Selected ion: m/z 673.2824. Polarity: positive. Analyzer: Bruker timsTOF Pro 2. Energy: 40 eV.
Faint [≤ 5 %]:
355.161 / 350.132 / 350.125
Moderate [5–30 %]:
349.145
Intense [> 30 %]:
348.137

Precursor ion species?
[2M+Na]+
What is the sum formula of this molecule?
C15H23N3O3S
What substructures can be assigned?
sulfonamide, urea, benzene ring, piperidine
Structure, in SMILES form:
Cc1ccccc1CNC(=O)NC1CCN(S(C)(=O)=O)CC1
